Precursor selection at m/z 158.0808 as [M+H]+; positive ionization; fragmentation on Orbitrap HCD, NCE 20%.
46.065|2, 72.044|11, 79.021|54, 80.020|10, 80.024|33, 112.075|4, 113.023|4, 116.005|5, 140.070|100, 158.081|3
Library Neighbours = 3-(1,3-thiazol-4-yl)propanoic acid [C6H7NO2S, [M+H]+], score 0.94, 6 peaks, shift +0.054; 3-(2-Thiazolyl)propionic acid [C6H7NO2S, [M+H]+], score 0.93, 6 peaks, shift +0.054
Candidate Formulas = C7H11NO3 (-2.4 ppm)
Formula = C7H11NO3
Fragments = 140.070 C7H10NO2+, 113.023 C5H5O3+, 112.075 C6H10NO+, 72.044 C3H6NO+
Neutral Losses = H2O (water) to 140.070, C2H7N (dimethylamine or ethylamine) to 113.023, CH2O2 (formic acid (or H2O + CO)) to 112.075
Smiles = CN(C)C(=O)C1CC1C(=O)O
